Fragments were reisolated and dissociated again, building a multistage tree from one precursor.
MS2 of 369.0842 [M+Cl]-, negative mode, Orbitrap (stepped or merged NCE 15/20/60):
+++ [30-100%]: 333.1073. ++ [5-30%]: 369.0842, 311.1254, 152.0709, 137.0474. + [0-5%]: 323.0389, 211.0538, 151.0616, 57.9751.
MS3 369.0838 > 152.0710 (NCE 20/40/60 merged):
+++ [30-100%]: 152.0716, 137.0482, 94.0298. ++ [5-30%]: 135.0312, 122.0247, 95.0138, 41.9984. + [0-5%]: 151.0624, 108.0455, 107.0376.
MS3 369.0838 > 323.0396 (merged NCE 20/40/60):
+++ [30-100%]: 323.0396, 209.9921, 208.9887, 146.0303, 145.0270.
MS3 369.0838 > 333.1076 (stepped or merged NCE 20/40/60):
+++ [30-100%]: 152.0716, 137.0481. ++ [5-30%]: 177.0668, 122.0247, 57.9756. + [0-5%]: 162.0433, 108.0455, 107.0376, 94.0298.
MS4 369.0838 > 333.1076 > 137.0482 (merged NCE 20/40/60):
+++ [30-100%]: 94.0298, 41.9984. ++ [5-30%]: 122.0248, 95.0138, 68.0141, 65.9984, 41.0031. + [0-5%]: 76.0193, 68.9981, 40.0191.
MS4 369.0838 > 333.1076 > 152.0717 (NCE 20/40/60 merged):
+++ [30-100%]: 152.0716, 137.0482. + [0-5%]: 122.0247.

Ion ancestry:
C17H19ClFN2O2S- -(C9H9ClFNS)-> C8H10NO2-
C17H19ClFN2O2S- -(ClH)-> C17H18FN2O2S- -(C10H11FNS)-> C7H7NO2-
C17H19ClFN2O2S- -(ClH)-> C17H18FN2O2S- -(C9H8FNS)-> C8H10NO2-
Candidate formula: C17H19FN2O2S
Which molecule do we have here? 1-(3,5-dimethoxyphenyl)-3-[2-(4-fluorophenyl)ethyl]thiourea
Inferred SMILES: COc1cc(NC(=S)NCCc2ccc(F)cc2)cc(OC)c1
